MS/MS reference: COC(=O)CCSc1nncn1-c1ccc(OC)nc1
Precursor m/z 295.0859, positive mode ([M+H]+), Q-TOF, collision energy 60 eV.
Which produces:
m/e	intensity
80.0497	238
81.0447	146
81.0574	300
93.0212	231
95.0606	336
96.0447	170
107.0479	429
108.0450	533
109.0397	262
118.0404	236
120.0560	221
122.0718	212
123.0555	265
124.0637	248
135.0432	505
135.0561	122
150.0667	1000
209.0504	193
Collision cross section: 162.7
